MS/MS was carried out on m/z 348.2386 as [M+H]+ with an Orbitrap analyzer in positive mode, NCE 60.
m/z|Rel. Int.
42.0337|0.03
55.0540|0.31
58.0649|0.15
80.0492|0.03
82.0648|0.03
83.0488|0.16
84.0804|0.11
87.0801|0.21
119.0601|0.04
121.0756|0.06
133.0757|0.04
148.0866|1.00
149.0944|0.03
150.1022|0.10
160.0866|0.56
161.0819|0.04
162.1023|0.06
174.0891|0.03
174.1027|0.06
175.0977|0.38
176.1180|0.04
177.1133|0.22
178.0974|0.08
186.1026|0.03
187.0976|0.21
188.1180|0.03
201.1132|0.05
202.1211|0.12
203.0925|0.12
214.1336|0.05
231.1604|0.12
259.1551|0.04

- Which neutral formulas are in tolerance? C18H37NOS2 (-1.0 ppm), C13H29F4N5O (+1.4 ppm), C17H33NO6 (+1.5 ppm), C18H29N5O2 (-2.3 ppm), C16H28F3N5 (+4.7 ppm); 6 CHNOPSFCl formulas within 5 ppm
- Molecular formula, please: C18H29N5O2
- Major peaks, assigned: 177.1133 C9H13N4+, 175.0977 C9H11N4+, 160.0866 C9H10N3+, 148.0866 C8H10N3+, 55.0540 C4H7+
- Loss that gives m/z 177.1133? C9H17NO2
- Predicted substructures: amide, methoxy, tertiary amine, piperazine, pyrimidine
- Assigned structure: CCC(C)(OC)C(=O)N1CCc2nc(N3CCN(C)CC3)ncc2C1
